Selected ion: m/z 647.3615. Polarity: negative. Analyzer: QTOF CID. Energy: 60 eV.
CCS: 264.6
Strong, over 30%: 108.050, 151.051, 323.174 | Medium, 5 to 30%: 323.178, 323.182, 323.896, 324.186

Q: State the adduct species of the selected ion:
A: [2M-H]-
Q: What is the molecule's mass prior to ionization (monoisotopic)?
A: 324.1838
Q: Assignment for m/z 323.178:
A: C20H23N2O2-
Q: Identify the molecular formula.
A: C20H24N2O2
Q: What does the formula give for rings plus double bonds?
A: 10
Q: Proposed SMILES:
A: Cc1cc(=O)c(C(=O)NC2c3ccccc3CCC2C(C)C)c[nH]1
